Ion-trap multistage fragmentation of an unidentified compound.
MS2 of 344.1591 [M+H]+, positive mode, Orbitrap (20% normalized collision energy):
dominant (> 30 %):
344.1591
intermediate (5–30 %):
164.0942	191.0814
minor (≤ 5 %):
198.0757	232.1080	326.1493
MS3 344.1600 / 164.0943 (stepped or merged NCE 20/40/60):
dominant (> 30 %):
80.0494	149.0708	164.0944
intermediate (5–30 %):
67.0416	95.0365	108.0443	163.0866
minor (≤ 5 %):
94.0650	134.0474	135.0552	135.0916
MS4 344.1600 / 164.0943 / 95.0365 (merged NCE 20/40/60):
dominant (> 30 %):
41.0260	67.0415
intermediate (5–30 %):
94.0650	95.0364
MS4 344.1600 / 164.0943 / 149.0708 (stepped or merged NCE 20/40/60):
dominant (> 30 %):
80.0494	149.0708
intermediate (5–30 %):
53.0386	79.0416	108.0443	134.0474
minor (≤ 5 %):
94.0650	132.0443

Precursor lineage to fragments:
C18H22N3O4+, minus C9H10NO3 gives C9H12N2O+, minus C4H7N gives C5H5NO+
C18H22N3O4+, minus C9H10NO3 gives C9H12N2O+, minus CH3 gives C8H9N2O+
Question: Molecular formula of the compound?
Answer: C18H21N3O4
Question: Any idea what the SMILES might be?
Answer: CN1CCOc2ccc(NC(=O)c3coc(C4CCOCC4)n3)cc21
